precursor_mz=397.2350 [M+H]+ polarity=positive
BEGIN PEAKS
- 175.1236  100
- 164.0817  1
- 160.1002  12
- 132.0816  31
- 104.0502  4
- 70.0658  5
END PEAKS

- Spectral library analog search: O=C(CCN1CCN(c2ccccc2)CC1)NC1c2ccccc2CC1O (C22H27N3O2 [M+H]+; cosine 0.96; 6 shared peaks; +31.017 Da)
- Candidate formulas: C21H28N6O2 (+0.9 ppm), C16H28F4N6O (+4.2 ppm), C17H34ClFN4O3 (-6.6 ppm), C21H33FN2O2S (+7.7 ppm); 56 CHNOPSFCl formulas within 10 ppm
- Formula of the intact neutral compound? C21H28N6O2
- Can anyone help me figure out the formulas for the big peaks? 175.1236 C11H15N2+, 160.1002 C10H12N2+, 132.0816 C9H10N+, 104.0502 C7H6N+, 70.0658 C4H8N+
- Characteristic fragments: 70.0658 = pyrrolinium (proline/pyrrolidine immonium)
- Any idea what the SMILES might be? Cn1cc(N2CCC(NC(=O)CCN3CCN(c4ccccc4)CC3)C2=O)cn1
- Identity: N-[1-(1-methyl-1H-pyrazol-4-yl)-2-oxopyrrolidin-3-yl]-3-(4-phenylpiperazin-1-yl)propanamide
- Instrument: Bruker timsTOF Pro 2
- CE: 40 eV
- Collision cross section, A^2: 193.2
